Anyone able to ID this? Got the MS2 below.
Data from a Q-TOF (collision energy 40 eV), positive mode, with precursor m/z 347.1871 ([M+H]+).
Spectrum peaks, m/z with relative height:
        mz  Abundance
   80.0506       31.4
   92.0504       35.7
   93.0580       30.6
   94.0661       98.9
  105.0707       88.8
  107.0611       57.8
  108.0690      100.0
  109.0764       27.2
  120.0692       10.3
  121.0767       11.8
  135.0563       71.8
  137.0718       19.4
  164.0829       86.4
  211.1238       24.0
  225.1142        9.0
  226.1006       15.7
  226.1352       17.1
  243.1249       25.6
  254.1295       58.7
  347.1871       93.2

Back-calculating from [M+H]+, 347.1871 - 1.0073 yields a neutral mass of 346.1798 Da.
We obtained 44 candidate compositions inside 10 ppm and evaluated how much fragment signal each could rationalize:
C21H22N4O +1.3 ppm, 100%
C18H23FN4O2 -2.0 ppm, 100%
C11H20F2N10O +2.5 ppm, 100%
C13H26N6O3S +3.2 ppm, 100%
C19H27N2O2P -3.4 ppm, 100%
Coverage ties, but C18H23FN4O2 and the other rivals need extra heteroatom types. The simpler C21H22N4O is right (+1.3 ppm; RDBE 13).
Main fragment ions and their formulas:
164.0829 C8H10N3O+, loss of C13H13N
135.0563 C7H7N2O+, loss of C14H16N2
108.0690 C6H8N2+, loss of C15H15N2O
105.0707 C8H9+, loss of C13H14N4O
94.0661 C6H8N+, loss of C15H15N3O
Note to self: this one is CNc1cc(C(=O)N(CCc2ccccc2)Cc2cccnc2)ccn1, C21H22N4O.
